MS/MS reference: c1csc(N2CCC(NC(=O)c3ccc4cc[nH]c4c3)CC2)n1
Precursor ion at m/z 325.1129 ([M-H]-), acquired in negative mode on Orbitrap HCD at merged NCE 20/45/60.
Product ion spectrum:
ABUNDANT (>30%): 116.050 [C8H6N-],325.111 [C17H17N4OS-],106.040
LESS ABUNDANT (5-30%): 159.055 [C9H7N2O-]
LOW ABUNDANCE (<5%): 267.123,141.045 [C9H5N2-]
